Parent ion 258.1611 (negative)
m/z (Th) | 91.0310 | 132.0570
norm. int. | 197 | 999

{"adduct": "[M-H]-", "formula": "C15H21N3O", "precursor_ion": "C15H20N3O-", "smiles": "Cc1nc(NCC2CCOC(C)(C)C2)ccc1C#N", "instrument": "Bruker timsTOF Pro 2", "collision_energy": "40 eV", "ccs": "169.7"}
